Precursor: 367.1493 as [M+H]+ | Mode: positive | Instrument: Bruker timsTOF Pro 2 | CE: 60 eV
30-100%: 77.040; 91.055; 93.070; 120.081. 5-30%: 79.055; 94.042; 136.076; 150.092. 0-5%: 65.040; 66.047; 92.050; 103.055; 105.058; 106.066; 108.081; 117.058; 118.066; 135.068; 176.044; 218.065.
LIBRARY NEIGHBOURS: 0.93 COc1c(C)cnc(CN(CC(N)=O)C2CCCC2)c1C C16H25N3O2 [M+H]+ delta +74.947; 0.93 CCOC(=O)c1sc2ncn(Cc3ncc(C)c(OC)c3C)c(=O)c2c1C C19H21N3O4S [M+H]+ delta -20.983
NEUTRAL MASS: 366.1416
CANDIDATE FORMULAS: C16H17F3N6O (+1.2 ppm), C16H27ClO7 (-6.8 ppm), C17H31ClO2S2 (-9.2 ppm); 96 CHNOPSFCl formulas within 10 ppm
FORMULA: C16H17F3N6O
SMILES: n1cnn2c(N(C)Cc3ncc(C)c(OC)c3C)cc(C(F)(F)F)nc12
